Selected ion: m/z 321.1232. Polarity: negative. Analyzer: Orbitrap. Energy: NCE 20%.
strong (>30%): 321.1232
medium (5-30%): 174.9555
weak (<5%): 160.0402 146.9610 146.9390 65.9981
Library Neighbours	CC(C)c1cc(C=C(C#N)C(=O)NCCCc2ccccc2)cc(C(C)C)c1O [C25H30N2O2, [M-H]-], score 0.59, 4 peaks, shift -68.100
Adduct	[M-H]-
Formula	C19H18N2O3
Fragments	160.0402 C9H6NO2-
Class	Cinnamic acids and derivatives / Hydroxycinnamic acids and derivatives
Name	TYRPHOSTIN AG 555
Smiles	Oc1ccc(C=C(C#N)C(=O)NCCCc2ccccc2)cc1O
